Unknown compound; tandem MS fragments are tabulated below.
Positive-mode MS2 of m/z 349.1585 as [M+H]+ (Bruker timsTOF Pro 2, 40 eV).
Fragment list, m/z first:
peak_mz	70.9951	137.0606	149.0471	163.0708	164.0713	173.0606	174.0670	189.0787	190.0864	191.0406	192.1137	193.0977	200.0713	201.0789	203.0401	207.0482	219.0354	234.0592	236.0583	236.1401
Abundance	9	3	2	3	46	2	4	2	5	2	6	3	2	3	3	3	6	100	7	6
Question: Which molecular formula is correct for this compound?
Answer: C18H24N2O3S
Question: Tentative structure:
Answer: COc1ccc(-c2nc(CN3CC(C)OC(C)C3)cs2)c(OC)c1
Question: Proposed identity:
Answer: 4-{[2-(2,4-dimethoxyphenyl)-1,3-thiazol-4-yl]methyl}-2,6-dimethylmorpholine
